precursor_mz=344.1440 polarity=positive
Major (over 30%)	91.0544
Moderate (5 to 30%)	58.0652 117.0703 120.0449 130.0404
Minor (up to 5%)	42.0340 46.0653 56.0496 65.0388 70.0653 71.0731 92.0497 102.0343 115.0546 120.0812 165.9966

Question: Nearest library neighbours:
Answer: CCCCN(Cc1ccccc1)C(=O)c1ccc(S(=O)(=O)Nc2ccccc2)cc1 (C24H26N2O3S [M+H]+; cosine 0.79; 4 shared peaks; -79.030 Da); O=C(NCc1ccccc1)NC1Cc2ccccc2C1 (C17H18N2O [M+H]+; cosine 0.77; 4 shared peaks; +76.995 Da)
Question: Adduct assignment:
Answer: [M+H]+
Question: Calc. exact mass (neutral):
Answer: 343.1354
Question: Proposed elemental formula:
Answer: C18H21N3O2S
Question: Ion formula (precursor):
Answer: C18H22N3O2S+
Question: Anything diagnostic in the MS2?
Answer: 91.0544 = benzyl/tropylium; 58.0652 = dimethyliminium
Question: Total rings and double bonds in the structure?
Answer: 10
Question: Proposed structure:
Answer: CN(C)CC(Cc1ccccc1)NS(=O)(=O)c1ccc(C#N)cc1
Question: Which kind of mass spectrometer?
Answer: Orbitrap ID-X
Question: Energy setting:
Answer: 60% (normalized)
